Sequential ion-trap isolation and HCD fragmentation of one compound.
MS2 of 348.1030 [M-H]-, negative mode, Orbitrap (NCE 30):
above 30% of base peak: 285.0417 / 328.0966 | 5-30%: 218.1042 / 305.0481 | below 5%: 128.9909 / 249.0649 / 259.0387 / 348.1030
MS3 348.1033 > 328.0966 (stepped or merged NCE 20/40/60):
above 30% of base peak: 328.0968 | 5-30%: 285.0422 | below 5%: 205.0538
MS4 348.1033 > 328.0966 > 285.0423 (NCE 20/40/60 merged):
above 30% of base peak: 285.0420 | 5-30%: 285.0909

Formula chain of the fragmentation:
C16H16ClFN5O- -(FH)-> C16H15ClN5O- -(C3H7)-> C13H8ClN5O-
Formula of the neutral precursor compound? C16H17ClFN5O
Any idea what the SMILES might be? Fc1cc(Cl)ccc1C(Nc1nc2c(cnn2C)c(=O)[nH]1)C(C)C
